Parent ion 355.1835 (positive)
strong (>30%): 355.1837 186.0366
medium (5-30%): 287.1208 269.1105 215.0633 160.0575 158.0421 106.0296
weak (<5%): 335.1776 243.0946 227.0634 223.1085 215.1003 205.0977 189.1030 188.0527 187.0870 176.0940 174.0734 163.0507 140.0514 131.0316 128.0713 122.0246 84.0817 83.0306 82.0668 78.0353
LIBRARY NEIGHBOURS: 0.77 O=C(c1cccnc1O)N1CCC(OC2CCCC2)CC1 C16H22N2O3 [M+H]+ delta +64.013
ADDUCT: [M+H]+
FORMULA: C18H24F2N2O3
FRAGMENTS: 186.0366 C8H6F2NO2+; 160.0575 C7H8F2NO+; 158.0421 C7H6F2NO+
GROUPS: amide, pyridine, piperidine
SMILES: O=C(c1ccnc(OCC(F)F)c1)N1CCC(OC2CCCC2)CC1
INSTRUMENT: Bruker timsTOF Pro 2
COLLISION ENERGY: 40 eV
CCS: 192.7
